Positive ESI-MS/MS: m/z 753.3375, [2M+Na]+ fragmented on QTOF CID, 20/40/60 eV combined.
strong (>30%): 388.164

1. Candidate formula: C21H23N3O3
2. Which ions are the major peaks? 388.164 C21H23N3NaO3+
